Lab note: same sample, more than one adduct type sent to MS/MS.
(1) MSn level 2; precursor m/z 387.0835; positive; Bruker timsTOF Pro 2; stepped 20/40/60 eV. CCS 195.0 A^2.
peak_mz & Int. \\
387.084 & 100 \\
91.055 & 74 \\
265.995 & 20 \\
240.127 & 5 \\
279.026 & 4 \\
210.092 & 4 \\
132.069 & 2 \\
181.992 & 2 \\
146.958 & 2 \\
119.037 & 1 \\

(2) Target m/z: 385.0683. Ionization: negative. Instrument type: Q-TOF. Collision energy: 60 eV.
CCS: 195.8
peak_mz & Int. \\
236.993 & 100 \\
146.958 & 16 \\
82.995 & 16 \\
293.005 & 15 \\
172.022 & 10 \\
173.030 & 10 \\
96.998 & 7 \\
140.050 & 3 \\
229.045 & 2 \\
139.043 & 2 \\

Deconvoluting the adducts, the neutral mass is 386.0762 from 387.0835 as [M+H]+; 386.0756 from 385.0683 as [M-H]-.
{"formula": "C19H18N2O3S2", "fragments": "from the [M-H]- precursor, 293.005 C12H9N2O3S2-, 236.993 C10H7NO2S2-, 146.958 C4H3O2S2-, 82.995 C4H3S-", "smiles": "CN(Cc1ccccc1)C(=O)c1ccc(NS(=O)(=O)c2cccs2)cc1", "name": "N-benzyl-N-methyl-4-(thiophene-2-sulfonamido)benzamide"}
